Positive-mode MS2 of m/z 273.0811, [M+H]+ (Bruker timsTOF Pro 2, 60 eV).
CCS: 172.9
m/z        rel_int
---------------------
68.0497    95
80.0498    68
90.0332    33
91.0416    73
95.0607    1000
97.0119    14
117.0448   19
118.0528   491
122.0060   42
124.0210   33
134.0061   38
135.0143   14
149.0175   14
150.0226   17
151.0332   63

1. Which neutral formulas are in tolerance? C13H12N4OS (+2.4 ppm), C9H20O5S2 (-5.1 ppm), C9H18ClFN2O2S (-8.6 ppm); 32 CHNOPSFCl formulas within 10 ppm
2. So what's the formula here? C13H12N4OS
3. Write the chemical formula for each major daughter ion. 151.0332 C7H7N2S+, 134.0061 C7H4NS+, 95.0607 C5H7N2+, 80.0498 C5H6N+
4. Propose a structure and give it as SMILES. Cn1cc(CC(=O)Nc2ccc3sncc3c2)cn1
